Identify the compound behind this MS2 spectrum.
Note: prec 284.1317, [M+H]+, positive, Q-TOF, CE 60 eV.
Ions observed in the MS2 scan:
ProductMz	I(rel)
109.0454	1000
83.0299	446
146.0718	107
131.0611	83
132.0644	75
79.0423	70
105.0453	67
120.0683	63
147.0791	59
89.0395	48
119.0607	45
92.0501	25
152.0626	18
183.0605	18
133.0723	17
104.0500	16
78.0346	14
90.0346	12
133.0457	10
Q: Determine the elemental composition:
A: C15H14FN5
Q: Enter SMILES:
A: Cc1nnnn1-c1cccc(NCc2ccccc2F)c1
